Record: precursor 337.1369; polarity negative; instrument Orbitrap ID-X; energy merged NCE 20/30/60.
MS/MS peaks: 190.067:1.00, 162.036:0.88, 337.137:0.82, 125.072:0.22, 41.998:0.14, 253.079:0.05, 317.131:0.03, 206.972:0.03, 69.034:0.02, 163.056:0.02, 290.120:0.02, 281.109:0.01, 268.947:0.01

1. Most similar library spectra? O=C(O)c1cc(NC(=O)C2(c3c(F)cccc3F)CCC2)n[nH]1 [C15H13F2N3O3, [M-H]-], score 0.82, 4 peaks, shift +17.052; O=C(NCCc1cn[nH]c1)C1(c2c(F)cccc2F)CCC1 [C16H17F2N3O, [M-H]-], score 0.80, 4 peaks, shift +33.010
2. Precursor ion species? [M-H]-
3. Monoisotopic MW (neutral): 338.1442
4. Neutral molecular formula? C17H20F2N2O3
5. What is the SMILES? NC(=O)C1(O)CCN(C(=O)C2(c3ccc(F)cc3F)CCC2)CC1
